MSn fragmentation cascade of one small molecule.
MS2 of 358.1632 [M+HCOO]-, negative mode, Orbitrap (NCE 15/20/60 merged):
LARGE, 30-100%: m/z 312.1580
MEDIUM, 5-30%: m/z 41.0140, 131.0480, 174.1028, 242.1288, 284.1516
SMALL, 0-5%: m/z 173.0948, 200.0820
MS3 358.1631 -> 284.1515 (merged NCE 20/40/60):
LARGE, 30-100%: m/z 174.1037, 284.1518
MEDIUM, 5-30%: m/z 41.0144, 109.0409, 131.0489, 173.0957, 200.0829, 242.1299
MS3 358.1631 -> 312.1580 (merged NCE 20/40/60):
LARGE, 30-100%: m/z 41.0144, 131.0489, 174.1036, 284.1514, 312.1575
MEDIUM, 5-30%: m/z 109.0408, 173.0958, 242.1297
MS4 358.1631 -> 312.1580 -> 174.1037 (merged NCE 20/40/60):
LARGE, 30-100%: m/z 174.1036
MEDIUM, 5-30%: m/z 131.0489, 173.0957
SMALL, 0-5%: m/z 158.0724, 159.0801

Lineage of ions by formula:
C16H20N7O3- -(CH2O2)-> C15H18N7O- -(C5H6N4O)-> C10H12N3-
{"formula": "C15H19N7O", "smiles": "CC(C)c1nc2ccc(NC(=O)CCCn3cnnn3)cc2[nH]1"}
